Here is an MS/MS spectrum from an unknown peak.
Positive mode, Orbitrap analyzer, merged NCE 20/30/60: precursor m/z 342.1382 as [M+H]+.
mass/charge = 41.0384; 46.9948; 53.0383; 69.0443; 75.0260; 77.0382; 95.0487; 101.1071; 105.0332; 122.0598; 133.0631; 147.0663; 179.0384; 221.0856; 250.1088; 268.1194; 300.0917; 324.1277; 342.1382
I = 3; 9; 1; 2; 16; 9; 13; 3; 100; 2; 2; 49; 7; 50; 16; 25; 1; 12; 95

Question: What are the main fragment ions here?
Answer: 268.1194 C14H14N5O+; 221.0856 C10H13N4S+; 147.0663 C7H7N4+; 105.0332 C7H5O+; 75.0260 C3H7S+
Question: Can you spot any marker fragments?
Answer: 105.0332 = benzoyl; 77.0382 = phenyl
Question: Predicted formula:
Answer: C17H19N5OS
Question: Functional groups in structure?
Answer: amide, thioether, benzene ring
Question: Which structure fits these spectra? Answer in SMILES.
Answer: c1ccccc1C(=O)NCCc1nnc2ccc(SC(C)C)nn12
